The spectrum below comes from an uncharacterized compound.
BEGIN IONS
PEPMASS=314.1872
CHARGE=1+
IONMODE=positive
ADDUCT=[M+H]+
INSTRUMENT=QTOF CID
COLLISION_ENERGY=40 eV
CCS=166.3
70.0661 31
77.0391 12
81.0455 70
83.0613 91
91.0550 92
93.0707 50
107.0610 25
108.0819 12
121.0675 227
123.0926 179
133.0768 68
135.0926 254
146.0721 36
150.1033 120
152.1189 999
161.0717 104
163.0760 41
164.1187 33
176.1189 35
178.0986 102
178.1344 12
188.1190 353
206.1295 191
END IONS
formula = C18H23N3O2
smiles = c1cc(OCCC(=O)N2CCCC(c3ccn[nH]3)C2)ccc1C
name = 3-(4-methylphenoxy)-1-[3-(1H-pyrazol-5-yl)piperidin-1-yl]propan-1-one
